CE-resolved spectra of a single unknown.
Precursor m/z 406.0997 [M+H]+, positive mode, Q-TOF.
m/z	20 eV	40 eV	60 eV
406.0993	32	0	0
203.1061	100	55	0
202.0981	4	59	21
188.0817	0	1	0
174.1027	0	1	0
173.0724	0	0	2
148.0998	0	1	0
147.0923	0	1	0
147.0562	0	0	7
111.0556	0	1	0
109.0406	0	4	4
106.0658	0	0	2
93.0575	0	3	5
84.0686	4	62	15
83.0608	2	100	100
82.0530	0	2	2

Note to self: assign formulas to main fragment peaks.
202.0981 C11H12N3O+, 84.0686 C4H8N2+, 83.0608 C4H7N2+
What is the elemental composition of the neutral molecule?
C19H20ClN3O3S
Which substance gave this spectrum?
4-chloro-N-(1,5-dimethyl-3-oxo-2-phenyl-2,3-dihydro-1H-pyrazol-4-yl)-2,5-dimethylbenzene-1-sulfonamide
Proposed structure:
Cc1cc(S(=O)(=O)Nc2c(C)n(C)n(-c3ccccc3)c2=O)c(C)cc1Cl
